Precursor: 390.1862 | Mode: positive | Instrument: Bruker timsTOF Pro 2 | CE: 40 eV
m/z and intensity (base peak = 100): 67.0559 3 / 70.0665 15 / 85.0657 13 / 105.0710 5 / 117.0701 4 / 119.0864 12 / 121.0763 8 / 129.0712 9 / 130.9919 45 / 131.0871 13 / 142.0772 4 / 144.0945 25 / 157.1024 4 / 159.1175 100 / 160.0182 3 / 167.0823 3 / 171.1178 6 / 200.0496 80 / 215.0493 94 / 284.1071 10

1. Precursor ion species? [M+H]+
2. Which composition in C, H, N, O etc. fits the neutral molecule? C20H27N3O3S
3. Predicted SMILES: Cc1cccc(C2CCCN2S(=O)(=O)c2cnn(C3CCOCC3)c2)c1C
4. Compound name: 4-{[2-(2,3-dimethylphenyl)pyrrolidin-1-yl]sulfonyl}-1-(oxan-4-yl)-1H-pyrazole
